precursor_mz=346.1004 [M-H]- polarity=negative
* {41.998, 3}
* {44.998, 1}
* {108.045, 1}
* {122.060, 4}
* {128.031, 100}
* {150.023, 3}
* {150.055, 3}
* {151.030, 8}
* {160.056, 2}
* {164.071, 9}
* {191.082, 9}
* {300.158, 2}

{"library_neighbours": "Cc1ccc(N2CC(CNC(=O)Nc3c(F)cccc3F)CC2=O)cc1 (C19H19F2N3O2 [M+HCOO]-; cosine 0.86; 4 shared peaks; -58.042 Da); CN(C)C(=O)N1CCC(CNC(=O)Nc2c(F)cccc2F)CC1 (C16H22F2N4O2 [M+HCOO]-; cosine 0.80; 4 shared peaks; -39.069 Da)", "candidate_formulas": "C13H14FN9S (0.0 ppm), C17H15F2N3O3 (-1.4 ppm), C13H22N3O4PS (+2.3 ppm), C10H21ClF2N5O2P (-3.7 ppm); 45 CHNOPSFCl formulas within 5 ppm", "formula": "C17H15F2N3O3", "fragments": "191.082 C10H11N2O2-; 164.071 C9H10NO2-; 128.031 C6H4F2N-; 122.060 C7H8NO-", "groups": "urea; benzene ring; furan; aryl fluoride", "smiles": "Cc1noc(C)c1-c1ccc(CNC(=O)Nc2c(F)cccc2F)o1", "instrument": "Orbitrap ID-X", "collision_energy": "30% (normalized)"}
